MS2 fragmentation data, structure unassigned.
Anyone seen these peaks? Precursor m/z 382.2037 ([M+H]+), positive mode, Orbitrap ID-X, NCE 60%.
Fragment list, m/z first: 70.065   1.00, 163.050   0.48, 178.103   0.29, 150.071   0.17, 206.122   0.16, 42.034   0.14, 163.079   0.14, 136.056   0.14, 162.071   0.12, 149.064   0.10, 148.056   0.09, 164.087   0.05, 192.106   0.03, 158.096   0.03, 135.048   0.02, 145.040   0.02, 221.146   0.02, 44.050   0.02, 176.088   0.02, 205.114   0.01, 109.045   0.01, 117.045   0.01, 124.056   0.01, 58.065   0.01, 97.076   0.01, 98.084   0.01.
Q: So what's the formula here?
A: C21H24FN5O
Q: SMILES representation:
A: CC(NC(=O)c1cn2ccccc2n1)c1cc(F)ccc1N1CCN(C)CC1
